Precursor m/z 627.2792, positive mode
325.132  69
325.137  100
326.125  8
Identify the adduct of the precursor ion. [2M+Na]+. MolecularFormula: C17H22N2OS. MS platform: Bruker timsTOF Pro 2. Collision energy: 20 eV. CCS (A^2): 250.3.
